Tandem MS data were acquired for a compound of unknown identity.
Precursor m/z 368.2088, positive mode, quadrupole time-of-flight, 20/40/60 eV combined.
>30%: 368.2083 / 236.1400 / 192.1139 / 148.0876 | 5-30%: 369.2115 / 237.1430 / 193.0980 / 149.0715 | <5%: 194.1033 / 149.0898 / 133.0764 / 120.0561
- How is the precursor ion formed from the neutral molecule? [M+H]+
- Mass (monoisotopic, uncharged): 367.2008
- Looking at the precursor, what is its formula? C20H26N5O2+
- Determine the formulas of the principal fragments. 236.1400 C12H18N3O2+, 192.1139 C10H14N3O+, 148.0876 C8H10N3+
- Which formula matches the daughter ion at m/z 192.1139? C10H14N3O+
- m/z 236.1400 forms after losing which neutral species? C8H8N2
- What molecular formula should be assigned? C20H25N5O2
- RDBE: 11
- Detected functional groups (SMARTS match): amide, benzene ring, imidazole, pyrazole
- Output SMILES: Cc1nc2ccccc2n1CCNC(=O)c1nn(C)c2c1CC(C)OC2C
